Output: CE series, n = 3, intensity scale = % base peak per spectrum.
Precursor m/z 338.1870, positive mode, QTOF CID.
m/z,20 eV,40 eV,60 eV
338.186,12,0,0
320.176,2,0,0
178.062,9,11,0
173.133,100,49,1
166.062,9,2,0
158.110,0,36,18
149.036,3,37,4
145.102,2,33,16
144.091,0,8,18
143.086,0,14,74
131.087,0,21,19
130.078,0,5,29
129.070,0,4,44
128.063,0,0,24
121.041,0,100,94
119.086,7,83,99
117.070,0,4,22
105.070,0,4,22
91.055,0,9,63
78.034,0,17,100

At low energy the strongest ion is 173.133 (C13H17+), but at high energy 78.034 (C5H4N+) outgrows it.
Adduct: [M+H]+
Formula: C20H23N3O2
Smiles: C1CCN(C(=O)c2ccc(C(N)=O)cn2)C(c2cccc(C)c2C)C1
